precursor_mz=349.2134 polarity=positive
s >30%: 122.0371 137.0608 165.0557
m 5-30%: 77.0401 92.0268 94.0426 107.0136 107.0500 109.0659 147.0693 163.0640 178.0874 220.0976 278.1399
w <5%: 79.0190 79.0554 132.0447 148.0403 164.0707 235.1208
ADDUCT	[M+H]+
FORMULA	C19H28N2O4
PRECURSOR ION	C19H29N2O4+
FRAGMENTS	165.0557 C9H9O3+, 137.0608 C8H9O2+, 122.0371 C7H6O2+
DIAGNOSTIC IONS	77.0401 = phenyl
SMILES	C1CCCN1CC1CC(OC)CN1C(=O)c1cc(OC)cc(OC)c1
INSTRUMENT	Bruker timsTOF Pro 2
COLLISION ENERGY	60 eV
CCS	189.6
